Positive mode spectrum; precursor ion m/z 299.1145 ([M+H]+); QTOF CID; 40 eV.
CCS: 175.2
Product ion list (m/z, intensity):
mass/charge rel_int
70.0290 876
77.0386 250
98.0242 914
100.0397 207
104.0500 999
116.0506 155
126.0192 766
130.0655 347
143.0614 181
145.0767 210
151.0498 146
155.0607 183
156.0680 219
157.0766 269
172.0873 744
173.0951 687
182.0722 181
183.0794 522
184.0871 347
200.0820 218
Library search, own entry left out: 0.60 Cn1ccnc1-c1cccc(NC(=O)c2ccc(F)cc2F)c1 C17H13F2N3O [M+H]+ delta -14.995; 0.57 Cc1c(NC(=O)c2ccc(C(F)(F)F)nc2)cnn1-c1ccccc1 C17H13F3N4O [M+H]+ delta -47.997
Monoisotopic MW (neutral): 298.1066
Predicted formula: C15H14N4O3
Proposed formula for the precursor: C15H15N4O3+
What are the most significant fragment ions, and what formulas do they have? 184.0871 C11H10N3+; 172.0873 C10H10N3+; 126.0192 C5H4NO3+; 98.0242 C4H4NO2+; 70.0290 C3H4NO+
Which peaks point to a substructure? 77.0386 = phenyl
Name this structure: 3-methoxy-N-(3-methyl-1-phenyl-1H-pyrazol-4-yl)-1,2-oxazole-5-carboxamide
Compound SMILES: c1cccc(-n2cc(NC(=O)c3cc(OC)no3)c(C)n2)c1
